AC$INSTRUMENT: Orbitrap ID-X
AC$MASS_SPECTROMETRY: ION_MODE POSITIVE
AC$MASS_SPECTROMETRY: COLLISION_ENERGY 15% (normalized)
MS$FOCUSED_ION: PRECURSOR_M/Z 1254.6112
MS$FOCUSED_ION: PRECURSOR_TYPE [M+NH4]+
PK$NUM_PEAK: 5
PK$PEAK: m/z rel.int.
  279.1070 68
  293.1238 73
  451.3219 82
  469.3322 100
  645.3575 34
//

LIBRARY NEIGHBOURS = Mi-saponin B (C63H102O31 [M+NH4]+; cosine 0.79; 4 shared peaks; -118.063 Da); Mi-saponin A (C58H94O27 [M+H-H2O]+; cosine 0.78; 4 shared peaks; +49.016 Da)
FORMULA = C58H92O28
SMILES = C1(C(=O)O)OC(OC2C(O)CC3(C)C(C(O)CC4(C)C3CC=C3C5CC(C)(C)CCC5(C(=O)OC5OCC(O)C(O)C5OC5OC(C)C(OC6OCC(O)C(OC7OC(C)C(O)C(O)C7O)C6O)C(O)C5O)CCC34C)C2(C)CO)C(O)C(O)C1O
NAME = Butyroside C
REPORTED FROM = Mimusops laurifolia, Mimusops elengi
